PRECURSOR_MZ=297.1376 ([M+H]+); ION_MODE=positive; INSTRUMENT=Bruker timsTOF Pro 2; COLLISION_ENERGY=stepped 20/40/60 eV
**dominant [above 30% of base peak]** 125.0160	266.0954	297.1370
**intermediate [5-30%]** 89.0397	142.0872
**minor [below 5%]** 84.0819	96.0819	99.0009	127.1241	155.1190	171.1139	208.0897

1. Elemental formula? C15H21ClN2O2
2. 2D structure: c1(COCC(=O)N2CCCC2CNC)ccccc1Cl
